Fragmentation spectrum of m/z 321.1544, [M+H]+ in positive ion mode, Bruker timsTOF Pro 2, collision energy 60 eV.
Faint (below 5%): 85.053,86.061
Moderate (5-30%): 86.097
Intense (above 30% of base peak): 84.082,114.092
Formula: C13H19F3N4O2
Smiles: CCN1CCOCC1CC(=O)Nc1ccn(CC(F)(F)F)n1
Name: 2-(4-ethylmorpholin-3-yl)-N-[1-(2,2,2-trifluoroethyl)-1H-pyrazol-3-yl]acetamide
